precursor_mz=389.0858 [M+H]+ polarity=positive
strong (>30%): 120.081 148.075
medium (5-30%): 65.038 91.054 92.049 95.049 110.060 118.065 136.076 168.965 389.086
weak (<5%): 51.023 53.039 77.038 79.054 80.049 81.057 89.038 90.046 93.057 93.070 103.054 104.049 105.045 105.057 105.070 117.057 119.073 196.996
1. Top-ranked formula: C19H21BrN2O2
2. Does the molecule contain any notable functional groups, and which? amide; benzene ring; pyridine; aryl bromide
3. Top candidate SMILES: CC(C)(C(=O)NCc1cc2c([nH]c1=O)CCC2)c1ccccc1Br
4. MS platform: Orbitrap ID-X, MSn scans merged into one pseudo-MS2
5. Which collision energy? stepped or merged NCE 20/30/40/60
